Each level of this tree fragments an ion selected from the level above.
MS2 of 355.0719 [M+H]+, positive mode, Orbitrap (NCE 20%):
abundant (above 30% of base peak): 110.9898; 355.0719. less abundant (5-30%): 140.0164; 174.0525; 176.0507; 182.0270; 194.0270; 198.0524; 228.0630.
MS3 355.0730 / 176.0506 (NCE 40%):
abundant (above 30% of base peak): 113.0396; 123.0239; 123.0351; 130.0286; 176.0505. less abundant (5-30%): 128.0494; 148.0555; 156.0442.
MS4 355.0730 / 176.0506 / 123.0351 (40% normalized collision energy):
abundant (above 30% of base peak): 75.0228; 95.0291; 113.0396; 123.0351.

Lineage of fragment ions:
C16H14F3N2O2S+, minus C6H7F2NOS gives C10H7FNO+
Formula	C16H13F3N2O2S
Smiles	O=C(Nc1ccccc1C(F)(F)F)C1CN(C(=O)c2cccs2)C1
